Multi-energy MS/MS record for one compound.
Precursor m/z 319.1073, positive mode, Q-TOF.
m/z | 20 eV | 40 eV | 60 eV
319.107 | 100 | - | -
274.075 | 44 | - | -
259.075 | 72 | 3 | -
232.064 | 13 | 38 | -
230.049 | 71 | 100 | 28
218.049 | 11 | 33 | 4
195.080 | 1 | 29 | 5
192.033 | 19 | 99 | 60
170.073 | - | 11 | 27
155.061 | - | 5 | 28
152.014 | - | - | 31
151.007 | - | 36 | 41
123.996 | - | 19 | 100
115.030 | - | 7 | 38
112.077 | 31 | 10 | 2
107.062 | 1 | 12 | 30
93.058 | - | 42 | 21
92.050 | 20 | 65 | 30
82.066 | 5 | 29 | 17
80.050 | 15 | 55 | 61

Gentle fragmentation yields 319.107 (C14H16ClN6O+) as the main ion, while stronger fragmentation makes 123.996 (C6H3ClN+) the main ion.
{"adduct": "[M+H]+", "fragments": "232.064 C12H11ClN3+, 230.049 C12H9ClN3+, 218.049 C11H9ClN3+, 192.033 C9H7ClN3+, 151.007 C7H4ClN2+, 123.996 C6H3ClN+, 115.030 C7H3N2+, 92.050 C6H6N+", "formula": "C14H15ClN6O", "smiles": "N1(c2ncc(Cl)c(C)c2C#N)CC(OC)C(c2c[nH]nn2)C1"}
